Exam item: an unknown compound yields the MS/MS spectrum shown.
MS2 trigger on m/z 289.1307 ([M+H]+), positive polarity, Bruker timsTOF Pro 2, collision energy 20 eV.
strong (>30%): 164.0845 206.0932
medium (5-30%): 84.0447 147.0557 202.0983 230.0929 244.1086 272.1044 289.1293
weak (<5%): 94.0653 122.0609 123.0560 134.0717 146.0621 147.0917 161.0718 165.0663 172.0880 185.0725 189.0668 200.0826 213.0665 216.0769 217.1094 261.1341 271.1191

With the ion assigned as [M+H]+, the free molecule has mass 289.1307 - 1.0073 = 288.1234.
My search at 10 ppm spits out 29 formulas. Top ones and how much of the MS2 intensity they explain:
C12H21N2O4P -1.6 ppm, 92%
C13H21ClN2O3 -2.2 ppm, 90%
C14H16N4O3 +4.1 ppm, 100%
C9H17ClN8O +7.1 ppm, 94%
C8H17N8O2P +7.7 ppm, 100%
Equal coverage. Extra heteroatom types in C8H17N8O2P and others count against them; C14H16N4O3 stands (+4.1 ppm, RDBE 9).
Annotated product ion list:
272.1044 C14H14N3O3+, loss of ammonia (H3N)
244.1086 C13H14N3O2+, loss of formamide (or NH3 + CO) (CH3NO)
230.0929 C12H12N3O2+, loss of C2H5NO
206.0932 C10H12N3O2+, loss of C4H5NO
202.0983 C11H12N3O+, loss of C3H5NO2
164.0845 C8H10N3O+, loss of C6H7NO2
84.0447 C4H6NO+, loss of C10H11N3O2
Compound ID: 1-amino-N-{4-[(5-methyl-1,2,4-oxadiazol-3-yl)methoxy]phenyl}cyclopropane-1-carboxamide; molecular formula C14H16N4O3; SMILES Cc1nc(COc2ccc(NC(=O)C3(N)CC3)cc2)no1
